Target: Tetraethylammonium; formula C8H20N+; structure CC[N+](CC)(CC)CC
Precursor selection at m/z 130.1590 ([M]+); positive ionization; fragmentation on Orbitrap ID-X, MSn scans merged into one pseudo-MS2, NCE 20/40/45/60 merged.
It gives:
44.0496 = 4; 58.0651 = 10; 86.0963 = 98; 100.1121 = 12; 130.1591 = 100
